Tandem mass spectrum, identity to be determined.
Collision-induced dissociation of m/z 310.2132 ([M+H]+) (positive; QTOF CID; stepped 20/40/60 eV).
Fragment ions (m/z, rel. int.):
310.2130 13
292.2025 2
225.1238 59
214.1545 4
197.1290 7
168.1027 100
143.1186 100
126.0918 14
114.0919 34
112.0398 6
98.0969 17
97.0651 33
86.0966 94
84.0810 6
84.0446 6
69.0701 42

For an [M+H]+ ion, the uncharged species has mass 310.2132 - 1.0073 = 309.2059 Da.
Of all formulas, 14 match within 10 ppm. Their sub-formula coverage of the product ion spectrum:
C9H27N9OS 0.0 ppm, 67%
C16H27N3O3 +2.2 ppm, 87%
C11H28ClN7O +5.0 ppm, 69%
C10H28N7O2P +5.5 ppm, 78%
C9H24FN9O2 +7.2 ppm, 69%
Fragment-based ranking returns C16H27N3O3; error = +2.2 ppm, RDBE = 5.
Identify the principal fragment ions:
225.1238 C11H17N2O3+, loss of piperidine (C5H11N)
168.1027 C9H14NO2+, loss of C7H14N2O
143.1186 C7H15N2O+, loss of C9H13NO2
114.0919 C6H12NO+, loss of C10H16N2O2
97.0651 C6H9O+, loss of C10H19N3O2
86.0966 C5H12N+, loss of C11H16N2O3
69.0701 C5H9+, loss of C11H19N3O3
Identified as O=C(CCNC(=O)C1CCCC1)NCC(=O)N1CCCCC1 (molecular formula C16H27N3O3).
